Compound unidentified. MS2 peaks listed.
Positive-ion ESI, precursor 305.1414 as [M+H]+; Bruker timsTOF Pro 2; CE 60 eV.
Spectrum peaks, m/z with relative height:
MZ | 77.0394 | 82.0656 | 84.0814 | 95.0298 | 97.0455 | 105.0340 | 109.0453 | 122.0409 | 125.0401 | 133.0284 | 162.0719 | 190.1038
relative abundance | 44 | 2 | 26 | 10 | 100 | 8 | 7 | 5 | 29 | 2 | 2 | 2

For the [M+H]+ case the neutral comes to 305.1414 - 1.0073 = 304.1341 Da.
Taking C15H17FN4O2 from the 34 candidates at 10 ppm (+1.9 ppm error, RDBE 9).
Fragment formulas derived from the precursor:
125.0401 C7H6FO+, loss of C8H12N4O
122.0409 C7H5FN+, loss of C8H13N3O2
109.0453 C7H6F+, loss of C8H12N4O2; fluorobenzyl
105.0340 C7H5O+, loss of C8H13FN4O
97.0455 C6H6F+, loss of C9H12N4O2
95.0298 C6H4F+, loss of C9H14N4O2
84.0814 C5H10N+, loss of C10H8FN3O2; tetrahydropyridinium (piperidine type)
Suggested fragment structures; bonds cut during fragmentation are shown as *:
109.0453 *C(*)c1ccccc1F
97.0455 *c1ccccc1F
95.0298 *c1ccccc1F
84.0814 *C1CCCN(*)C1
The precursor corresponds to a C15H17FN4O2 species with structure O=C(O)C(c1ccccc1F)N1CCCC(n2cncn2)C1.
